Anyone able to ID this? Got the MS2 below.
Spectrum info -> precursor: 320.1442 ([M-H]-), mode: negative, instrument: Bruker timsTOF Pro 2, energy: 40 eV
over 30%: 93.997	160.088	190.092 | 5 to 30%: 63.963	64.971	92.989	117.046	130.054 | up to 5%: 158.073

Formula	C16H23N3O2S
Smiles	CN(Cc1nc2ccccc2[nH]1)S(=O)(=O)CCC1CCCC1
